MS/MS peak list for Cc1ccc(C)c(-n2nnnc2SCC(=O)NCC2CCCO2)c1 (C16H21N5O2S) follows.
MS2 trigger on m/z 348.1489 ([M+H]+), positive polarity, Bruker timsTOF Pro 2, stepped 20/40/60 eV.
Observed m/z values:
67.054:0.18
83.049:0.10
85.065:1.00
100.076:0.12
102.001:0.10
102.038:0.28
102.092:0.09
121.065:0.37
130.066:0.09
132.072:0.09
145.076:0.12
146.064:0.24
147.092:0.42
156.049:0.11
174.059:0.92
177.049:0.28
191.064:0.28
219.059:0.27
348.149:0.12
